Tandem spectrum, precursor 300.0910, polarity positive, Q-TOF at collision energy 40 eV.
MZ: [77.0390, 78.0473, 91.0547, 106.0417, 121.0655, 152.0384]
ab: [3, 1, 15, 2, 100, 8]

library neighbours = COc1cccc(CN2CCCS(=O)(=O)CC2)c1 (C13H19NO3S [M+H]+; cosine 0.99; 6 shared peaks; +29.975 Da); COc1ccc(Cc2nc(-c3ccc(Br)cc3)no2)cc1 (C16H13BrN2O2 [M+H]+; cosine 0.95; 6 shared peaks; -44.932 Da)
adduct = [M+H]+
candidate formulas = C13H17NO5S (+3.3 ppm), C10H16ClF2N3O3 (-3.7 ppm), C11H11F6N3 (-6.7 ppm); 35 CHNOPSFCl formulas within 10 ppm
formula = C13H17NO5S
fragments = 152.0384 C4H10NO3S+; 121.0655 C8H9O+; 91.0547 C7H7+
diagnostic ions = 91.0547 = benzyl/tropylium, 77.0390 = phenyl
smiles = C1(NC(=O)Cc2cccc(OC)c2)CS(=O)(=O)CC1O
